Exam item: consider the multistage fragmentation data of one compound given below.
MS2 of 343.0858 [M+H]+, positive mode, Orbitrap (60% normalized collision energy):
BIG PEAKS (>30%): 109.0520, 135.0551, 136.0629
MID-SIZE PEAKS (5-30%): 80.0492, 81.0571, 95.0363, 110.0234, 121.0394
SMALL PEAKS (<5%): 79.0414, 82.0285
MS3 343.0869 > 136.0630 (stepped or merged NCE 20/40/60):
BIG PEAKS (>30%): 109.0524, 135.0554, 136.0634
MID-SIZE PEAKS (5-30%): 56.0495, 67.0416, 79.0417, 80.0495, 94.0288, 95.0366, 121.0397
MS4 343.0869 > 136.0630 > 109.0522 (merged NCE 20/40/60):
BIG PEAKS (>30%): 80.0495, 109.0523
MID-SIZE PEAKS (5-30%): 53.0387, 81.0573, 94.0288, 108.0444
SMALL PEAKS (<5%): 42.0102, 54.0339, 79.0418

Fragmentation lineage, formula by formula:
C16H15N4O3S+ -(C9H7N2O2S)-> C7H8N2O+ -(CHN)-> C6H7NO+
Formula: C16H14N4O3S
Smiles: O=S(=O)(c1cnn(-c2ccccc2)c1)N1CCOc2ccncc21
